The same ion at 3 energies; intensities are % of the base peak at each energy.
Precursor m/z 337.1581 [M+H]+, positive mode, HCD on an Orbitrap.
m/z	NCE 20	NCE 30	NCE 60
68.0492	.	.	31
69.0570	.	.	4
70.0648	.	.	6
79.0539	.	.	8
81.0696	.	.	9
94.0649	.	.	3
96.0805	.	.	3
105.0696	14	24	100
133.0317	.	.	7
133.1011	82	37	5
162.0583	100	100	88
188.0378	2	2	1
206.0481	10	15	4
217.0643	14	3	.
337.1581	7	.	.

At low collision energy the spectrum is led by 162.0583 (C6H12NO2S+); at high energy, 105.0696 (C8H9+) takes over.
1. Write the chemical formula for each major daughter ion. 217.0643 C8H13N2O3S+; 162.0583 C6H12NO2S+; 133.1011 C10H13+; 105.0696 C8H9+; 68.0492 C4H6N+
2. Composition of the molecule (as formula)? C17H24N2O3S
3. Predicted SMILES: CC(C)c1ccccc1CNC(=O)N1CC2CCS(=O)(=O)C2C1
